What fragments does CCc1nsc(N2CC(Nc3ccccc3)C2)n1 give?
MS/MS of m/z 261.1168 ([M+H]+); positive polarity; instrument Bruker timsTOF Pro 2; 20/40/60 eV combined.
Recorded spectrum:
77.0386 = 39 / 79.0543 = 14 /
88.0216 = 15 / 91.0543 = 8 /
106.0655 = 85 / 115.0331 = 7 /
115.0546 = 14 / 117.0577 = 43 /
130.0440 = 17 / 130.0656 = 15 /
132.0812 = 100 / 142.0439 = 27 /
156.0593 = 12 / 168.0592 = 24 /
261.1172 = 67
